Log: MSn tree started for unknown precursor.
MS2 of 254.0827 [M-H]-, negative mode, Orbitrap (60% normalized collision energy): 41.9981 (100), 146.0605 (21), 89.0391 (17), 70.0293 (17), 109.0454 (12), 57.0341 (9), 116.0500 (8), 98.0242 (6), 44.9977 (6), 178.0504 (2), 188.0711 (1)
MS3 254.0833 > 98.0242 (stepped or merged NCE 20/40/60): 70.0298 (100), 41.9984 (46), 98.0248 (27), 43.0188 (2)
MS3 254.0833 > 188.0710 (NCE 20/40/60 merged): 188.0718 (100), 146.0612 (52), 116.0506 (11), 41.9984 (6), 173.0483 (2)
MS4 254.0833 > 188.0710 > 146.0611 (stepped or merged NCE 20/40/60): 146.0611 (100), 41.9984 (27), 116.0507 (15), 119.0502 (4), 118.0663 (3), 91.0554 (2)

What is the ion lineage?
C12H13FNO4- -(C8H9FO2)-> C4H4NO2-
C12H13FNO4- -(CH3FO2)-> C11H10NO2- -(C2H2O)-> C9H8NO-
Formula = C12H14FNO4
Smiles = Cc1ccc(F)c(C(=O)NCC(C)(O)C(=O)O)c1
